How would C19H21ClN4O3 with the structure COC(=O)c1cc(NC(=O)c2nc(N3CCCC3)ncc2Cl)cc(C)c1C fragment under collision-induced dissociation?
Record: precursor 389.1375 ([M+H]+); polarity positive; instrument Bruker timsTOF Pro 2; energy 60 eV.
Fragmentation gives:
Large: [140.001 [C5H3ClN3+]]
Medium: [85.980	112.990 [C4H2ClN2+]	120.057	128.002 [C4H3ClN3+]	148.052	153.022 [C7H6ClN2+]	182.048 [C8H9ClN3+]]
Ion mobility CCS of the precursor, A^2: 201.0
